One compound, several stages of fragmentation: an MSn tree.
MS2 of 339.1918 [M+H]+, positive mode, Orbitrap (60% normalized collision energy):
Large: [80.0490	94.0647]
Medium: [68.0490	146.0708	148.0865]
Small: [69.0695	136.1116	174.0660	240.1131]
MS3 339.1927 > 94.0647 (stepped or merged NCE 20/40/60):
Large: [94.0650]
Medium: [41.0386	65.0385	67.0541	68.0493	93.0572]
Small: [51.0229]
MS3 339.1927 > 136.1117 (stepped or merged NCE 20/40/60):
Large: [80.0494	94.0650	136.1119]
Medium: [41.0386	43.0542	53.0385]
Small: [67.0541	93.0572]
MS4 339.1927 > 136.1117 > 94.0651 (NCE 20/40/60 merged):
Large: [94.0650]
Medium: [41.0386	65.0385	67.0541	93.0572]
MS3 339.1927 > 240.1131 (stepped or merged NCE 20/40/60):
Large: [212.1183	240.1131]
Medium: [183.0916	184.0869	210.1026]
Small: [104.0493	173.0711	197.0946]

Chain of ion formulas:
C18H23N6O+ -(C12H15N5O)-> C6H8N+
C18H23N6O+ -(C9H9N5O)-> C9H14N+ -(C3H6)-> C6H8N+
Question: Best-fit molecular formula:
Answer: C18H22N6O
Question: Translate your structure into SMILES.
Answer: Cc1nnnn1-c1cccc(NC(=O)C(CC(C)C)n2cccc2)c1
